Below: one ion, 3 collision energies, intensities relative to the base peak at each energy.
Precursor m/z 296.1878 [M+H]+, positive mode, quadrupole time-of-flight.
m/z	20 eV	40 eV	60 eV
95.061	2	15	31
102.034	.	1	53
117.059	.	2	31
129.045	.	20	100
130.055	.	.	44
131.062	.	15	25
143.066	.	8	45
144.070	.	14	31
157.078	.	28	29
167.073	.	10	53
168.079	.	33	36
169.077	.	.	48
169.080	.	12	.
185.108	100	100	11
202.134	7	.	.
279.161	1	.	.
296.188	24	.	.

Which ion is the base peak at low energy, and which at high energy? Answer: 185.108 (C12H13N2+) and 129.045 (C8H5N2+), respectively.
Label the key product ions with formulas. 185.108 C12H13N2+, 169.077 C11H9N2+, 167.073 C12H9N+, 157.078 C10H9N2+, 144.070 C9H8N2+, 131.062 C8H7N2+, 129.045 C8H5N2+, 117.059 C8H7N+
Formula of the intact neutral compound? C17H21N5
What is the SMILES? Cc1c[nH]nc1CNC1CCCN(c2ccccc2C#N)C1
